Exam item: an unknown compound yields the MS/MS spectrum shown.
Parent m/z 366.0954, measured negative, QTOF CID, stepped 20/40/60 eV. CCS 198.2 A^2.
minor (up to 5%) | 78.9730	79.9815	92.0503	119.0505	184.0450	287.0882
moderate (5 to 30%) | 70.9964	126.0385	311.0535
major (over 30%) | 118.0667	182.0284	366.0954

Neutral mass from [M-H]-: 366.0954 + 1.0073 = 367.1027 Da.
Of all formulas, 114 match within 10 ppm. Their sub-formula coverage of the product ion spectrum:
C14H21ClF2N3O2P -0.3 ppm, 100%
C16H21N3O3S2 +0.7 ppm, 100%
C12H17F3N5O3P +1.5 ppm, 100%
C10H22N7O2PS2 +3.5 ppm, 100%
Parsimony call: C16H21N3O3S2 (+0.7 ppm, RDBE 8) beats C12H17F3N5O3P, which covers the fragments equally but needs more heteroatom kinds.
Fragment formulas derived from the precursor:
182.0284 C8H8NO2S-, loss of C8H12N2OS
126.0385 C6H8NS-, loss of C10H12N2O3S
79.9815 H2NO2S-, loss of C16H18N2OS
Candidate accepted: CCc1nc(C)c(C(=O)N(C)C(C)c2ccc(S(N)(=O)=O)cc2)s1, C16H21N3O3S2.
